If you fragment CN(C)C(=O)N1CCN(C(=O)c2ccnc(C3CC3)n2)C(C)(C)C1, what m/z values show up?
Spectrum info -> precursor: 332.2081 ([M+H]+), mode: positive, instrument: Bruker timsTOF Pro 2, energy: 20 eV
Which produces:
{72.0450, 3}, {121.0762, 3}, {143.1183, 2}, {190.0975, 9}, {243.1606, 76}, {287.1506, 42}, {332.2084, 100}
Collision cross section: 185.1
